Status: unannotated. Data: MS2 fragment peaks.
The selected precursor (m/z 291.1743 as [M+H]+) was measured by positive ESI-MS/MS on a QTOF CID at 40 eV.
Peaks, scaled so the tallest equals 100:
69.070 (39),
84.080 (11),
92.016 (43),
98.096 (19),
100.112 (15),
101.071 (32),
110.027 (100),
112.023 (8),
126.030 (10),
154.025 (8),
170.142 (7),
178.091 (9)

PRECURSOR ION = C13H27N2O3S+
FRAGMENTS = 110.027 C2H8NO2S+, 92.016 C2H6NOS+, 69.070 C5H9+
FORMULA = C13H26N2O3S
SMILES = CC(C1CC1)N(C)C(=O)NCCS(=O)(=O)C(C)(C)C
NAME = 1-(1-cyclopropylethyl)-1-methyl-3-[2-(2-methylpropane-2-sulfonyl)ethyl]urea
